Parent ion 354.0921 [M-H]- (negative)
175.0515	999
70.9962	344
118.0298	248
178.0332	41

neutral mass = 355.0991
formula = C18H17N3O3S
fragments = 178.0332 C9H8NOS-, 175.0515 C9H7N2O2-, 118.0298 C7H4NO-
groups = amide, benzene ring, furan, thiazole
smiles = CNC(=O)c1ccccc1NC(=O)c1sc(-c2ccc(C)o2)nc1C
instrument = Bruker timsTOF Pro 2
collision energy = 40 eV
ccs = 187.9
